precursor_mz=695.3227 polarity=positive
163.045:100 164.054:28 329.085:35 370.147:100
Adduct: [2M+H]+
Formula: C14H20F3N5O2
Instrument: Bruker timsTOF Pro 2
Collision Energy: 60 eV
Ccs: 235.1
